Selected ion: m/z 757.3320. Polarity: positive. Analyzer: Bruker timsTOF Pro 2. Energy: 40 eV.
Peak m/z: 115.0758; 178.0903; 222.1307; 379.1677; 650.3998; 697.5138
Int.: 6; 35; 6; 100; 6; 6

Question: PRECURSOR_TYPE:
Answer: [2M+H]+
Question: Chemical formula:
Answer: C19H26N2O4S
Question: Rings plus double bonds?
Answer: 8
Question: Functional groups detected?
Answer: sulfone; phenol; urea; benzene ring
Question: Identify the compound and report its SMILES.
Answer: CS(=O)(=O)C1CCC(NC(=O)N2CC=C(c3ccc(O)cc3)CC2)CC1
